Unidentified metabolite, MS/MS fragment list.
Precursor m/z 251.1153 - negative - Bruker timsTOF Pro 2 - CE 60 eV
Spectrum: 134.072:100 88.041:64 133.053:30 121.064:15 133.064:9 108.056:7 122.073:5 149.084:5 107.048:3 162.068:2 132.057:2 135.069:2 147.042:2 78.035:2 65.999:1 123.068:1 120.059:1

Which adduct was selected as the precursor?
[M-H]-
Exercise: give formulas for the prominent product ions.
134.072 C7H8N3-; 133.053 C6H5N4-; 122.073 C6H8N3-; 108.056 C5H6N3-; 88.041 C3H6NO2-
Candidate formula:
C11H16N4O3
Functional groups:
carboxylic acid, amide
Enter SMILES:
n1c(C2CC2)nn(C)c1CC(=O)N(C)CC(=O)O
